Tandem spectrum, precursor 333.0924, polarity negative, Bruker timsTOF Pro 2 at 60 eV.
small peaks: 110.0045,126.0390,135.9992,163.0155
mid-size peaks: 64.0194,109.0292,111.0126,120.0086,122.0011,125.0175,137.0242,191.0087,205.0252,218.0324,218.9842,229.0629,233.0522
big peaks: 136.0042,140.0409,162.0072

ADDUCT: [M-H]-
FORMULA: C16H18N2O4S
SMILES: COc1cc(C(=O)Nc2nc(C(C)C)cs2)cc2c1OCCO2
